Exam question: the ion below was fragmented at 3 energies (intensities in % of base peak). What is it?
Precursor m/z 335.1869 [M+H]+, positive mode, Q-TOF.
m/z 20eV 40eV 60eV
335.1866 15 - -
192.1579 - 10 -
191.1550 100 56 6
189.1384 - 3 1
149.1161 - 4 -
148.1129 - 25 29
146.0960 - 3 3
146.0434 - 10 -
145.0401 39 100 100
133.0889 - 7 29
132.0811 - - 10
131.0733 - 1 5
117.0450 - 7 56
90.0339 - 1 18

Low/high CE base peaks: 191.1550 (C12H19N2+) / 145.0401 (C8H5N2O+).
1. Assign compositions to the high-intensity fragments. 191.1550 C12H19N2+; 148.1129 C10H14N+; 145.0401 C8H5N2O+; 133.0889 C9H11N+; 117.0450 C7H5N2+
2. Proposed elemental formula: C20H22N4O
3. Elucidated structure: Cc1cccc(N2CCN(C(=O)c3c[nH]c4ncccc34)CC2)c1C
